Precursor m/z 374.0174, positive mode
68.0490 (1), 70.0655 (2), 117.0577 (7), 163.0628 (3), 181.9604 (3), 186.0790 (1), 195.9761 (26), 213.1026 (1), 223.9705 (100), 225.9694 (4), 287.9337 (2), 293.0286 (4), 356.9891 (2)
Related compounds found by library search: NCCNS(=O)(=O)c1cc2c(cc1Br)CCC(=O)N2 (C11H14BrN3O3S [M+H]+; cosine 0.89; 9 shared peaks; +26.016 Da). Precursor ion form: [M+H]+. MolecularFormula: C13H16BrN3O3S. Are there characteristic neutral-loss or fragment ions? 70.0655 = pyrrolinium (proline/pyrrolidine immonium). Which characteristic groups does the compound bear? lactam; primary amine; sulfonamide; benzene ring; pyrrolidine; aryl bromide. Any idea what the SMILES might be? NC1CCN(S(=O)(=O)c2cc3c(cc2Br)CCC(=O)N3)C1. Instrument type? Bruker timsTOF Pro 2. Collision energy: 40 eV. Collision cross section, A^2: 182.0.
